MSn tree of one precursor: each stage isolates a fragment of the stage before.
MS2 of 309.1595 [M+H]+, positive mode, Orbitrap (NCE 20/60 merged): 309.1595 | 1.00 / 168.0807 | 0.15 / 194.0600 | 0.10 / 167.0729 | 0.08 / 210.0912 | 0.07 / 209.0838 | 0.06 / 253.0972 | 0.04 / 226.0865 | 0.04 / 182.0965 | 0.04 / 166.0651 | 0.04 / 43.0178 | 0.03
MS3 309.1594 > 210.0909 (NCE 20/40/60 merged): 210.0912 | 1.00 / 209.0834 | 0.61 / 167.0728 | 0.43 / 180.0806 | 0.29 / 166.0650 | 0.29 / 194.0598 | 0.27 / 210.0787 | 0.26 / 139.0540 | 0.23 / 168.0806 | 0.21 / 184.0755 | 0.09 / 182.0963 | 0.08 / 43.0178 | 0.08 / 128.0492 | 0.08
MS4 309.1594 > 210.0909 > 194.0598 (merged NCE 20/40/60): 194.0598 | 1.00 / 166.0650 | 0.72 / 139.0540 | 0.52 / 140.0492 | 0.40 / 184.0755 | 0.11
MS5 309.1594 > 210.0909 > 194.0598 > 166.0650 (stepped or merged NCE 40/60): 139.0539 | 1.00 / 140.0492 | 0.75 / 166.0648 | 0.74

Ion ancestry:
C19H21N2O2+ -(C5H9NO)-> C14H12NO+ -(CH4)-> C13H8NO+ -(CO)-> C12H8N+
Which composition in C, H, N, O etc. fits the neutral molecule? C19H20N2O2. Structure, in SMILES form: CCCCNC(=O)c1cc(-c2ccc(C)o2)nc2ccccc12.
